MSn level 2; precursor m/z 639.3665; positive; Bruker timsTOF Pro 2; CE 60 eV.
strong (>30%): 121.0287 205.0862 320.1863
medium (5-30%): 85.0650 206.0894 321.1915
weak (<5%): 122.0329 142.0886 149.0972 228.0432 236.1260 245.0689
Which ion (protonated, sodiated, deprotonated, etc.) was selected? [2M+H]+
exact_mass_neutral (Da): 319.1784
What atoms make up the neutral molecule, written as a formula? C18H25NO4
Fragment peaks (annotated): 320.1863 C18H26NO4+, 205.0862 C12H13O3+, 149.0972 C10H13O+, 121.0287 C7H5O2+, 85.0650 C5H9O+
What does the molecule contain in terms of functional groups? amide; benzene ring; morpholine
What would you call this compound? 2,2-dimethyl-4-{4-[(oxolan-2-yl)methoxy]benzoyl}morpholine
SMILES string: CC1(C)CN(C(=O)c2ccc(OCC3CCCO3)cc2)CCO1
